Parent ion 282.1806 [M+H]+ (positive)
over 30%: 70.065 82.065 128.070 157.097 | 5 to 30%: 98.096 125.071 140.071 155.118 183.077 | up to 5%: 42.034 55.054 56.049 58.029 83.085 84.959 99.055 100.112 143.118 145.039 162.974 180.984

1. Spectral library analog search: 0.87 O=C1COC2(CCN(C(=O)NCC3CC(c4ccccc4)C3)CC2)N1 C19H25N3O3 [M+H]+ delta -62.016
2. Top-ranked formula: C14H23N3O3
3. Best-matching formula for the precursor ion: C14H24N3O3+
4. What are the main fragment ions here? 128.070 C6H10NO2+; 82.065 C5H8N+; 70.065 C4H8N+
5. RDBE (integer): 5
6. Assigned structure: N(C(=O)N1CCC2(CC1)NC(=O)CO2)C1CCCCC1
7. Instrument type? Orbitrap ID-X
8. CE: NCE 30
